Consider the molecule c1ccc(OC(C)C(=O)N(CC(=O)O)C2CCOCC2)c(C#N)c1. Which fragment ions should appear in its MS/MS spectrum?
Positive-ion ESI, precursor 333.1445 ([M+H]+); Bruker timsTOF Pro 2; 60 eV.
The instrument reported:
75.0236 3
76.0182 2
77.0390 5
85.0648 3
91.0546 36
92.0501 7
102.0342 22
116.0501 3
117.0578 5
118.0653 9
119.0498 17
120.0448 62
130.0410 5
146.0603 100
CCS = 173.0
